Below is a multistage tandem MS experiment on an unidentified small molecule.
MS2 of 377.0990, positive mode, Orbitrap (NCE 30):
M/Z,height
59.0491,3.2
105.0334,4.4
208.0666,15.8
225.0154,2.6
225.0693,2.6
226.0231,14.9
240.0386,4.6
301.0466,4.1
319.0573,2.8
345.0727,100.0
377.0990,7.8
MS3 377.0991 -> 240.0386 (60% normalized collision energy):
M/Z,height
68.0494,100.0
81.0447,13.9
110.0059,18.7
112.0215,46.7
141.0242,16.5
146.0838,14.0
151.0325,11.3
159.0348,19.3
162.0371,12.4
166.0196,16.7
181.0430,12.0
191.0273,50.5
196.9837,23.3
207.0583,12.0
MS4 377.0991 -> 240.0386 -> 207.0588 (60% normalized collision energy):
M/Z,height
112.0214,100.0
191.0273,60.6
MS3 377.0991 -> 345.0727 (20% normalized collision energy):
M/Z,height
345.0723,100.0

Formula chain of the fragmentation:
C18H21N2O3S2+ -(C8H9O2)-> C10H12N2OS2+ -(HS)-> C10H11N2OS+
C18H21N2O3S2+ -(CH4O)-> C17H17N2O2S2+
adduct	[M+H]+
formula	C18H20N2O3S2
smiles	C1c2nc(SCC(=O)c3ccccc3)n(CCOC)c(=O)c2SC1C
